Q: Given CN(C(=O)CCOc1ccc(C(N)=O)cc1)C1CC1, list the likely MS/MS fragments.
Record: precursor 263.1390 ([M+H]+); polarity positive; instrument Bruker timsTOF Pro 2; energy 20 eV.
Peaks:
Tall (over 30%): 126.0922 [C7H12NO+] 72.0811 [C4H10N+]
Medium (5 to 30%): 263.1402 [C14H19N2O3+] 246.1133 [C14H16NO3+] 149.0605 [C9H9O2+]
Short (up to 5%): 175.0386 [C10H7O3+] 107.0493 [C7H7O+] 98.0607 [C5H8NO+]
CCS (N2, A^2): 166.4
